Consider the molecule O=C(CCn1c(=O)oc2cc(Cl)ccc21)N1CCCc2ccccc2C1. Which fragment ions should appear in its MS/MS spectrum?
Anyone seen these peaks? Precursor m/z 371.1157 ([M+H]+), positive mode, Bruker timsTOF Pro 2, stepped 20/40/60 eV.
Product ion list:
>30%: [131.086 [C10H11+] 182.001 [C8H5ClNO2+] 224.012 [C10H7ClNO3+] 371.116 [C20H20ClN2O3+]]
5-30%: [105.070 [C8H9+] 111.000 138.011 [C7H5ClN+] 148.113 [C10H14N+] 202.124 [C13H16NO+]]
CCS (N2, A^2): 187.1
